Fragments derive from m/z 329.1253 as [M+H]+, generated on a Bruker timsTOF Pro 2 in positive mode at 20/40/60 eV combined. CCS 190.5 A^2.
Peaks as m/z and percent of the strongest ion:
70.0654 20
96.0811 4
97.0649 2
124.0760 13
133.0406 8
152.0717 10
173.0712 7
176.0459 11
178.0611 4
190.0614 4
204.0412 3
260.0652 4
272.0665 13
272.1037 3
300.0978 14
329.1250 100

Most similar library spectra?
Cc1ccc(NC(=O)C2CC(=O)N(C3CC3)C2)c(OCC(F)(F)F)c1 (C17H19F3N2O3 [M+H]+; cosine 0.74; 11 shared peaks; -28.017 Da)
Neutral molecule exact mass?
328.1172
Formula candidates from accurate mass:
C9H22ClN6O3P (+0.2 ppm), C16H16N4O4 (+2.6 ppm), C14H26Cl2O4 (-8.5 ppm), C12H18FN6O2P (-10.0 ppm); 58 CHNOPSFCl formulas within 10 ppm
Based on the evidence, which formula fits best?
C16H16N4O4
The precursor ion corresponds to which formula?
C16H17N4O4+
Peak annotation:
300.0978 C15H14N3O4+; 272.0665 C13H10N3O4+; 176.0459 C8H6N3O2+; 173.0712 C10H9N2O+; 152.0717 C8H10NO2+; 133.0406 C7H5N2O+; 124.0760 C7H10NO+; 70.0654 C4H8N+
Proposed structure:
O=C(Nc1ccc(-c2noc(=O)[nH]2)cc1)C1CC(=O)N(C2CC2)C1
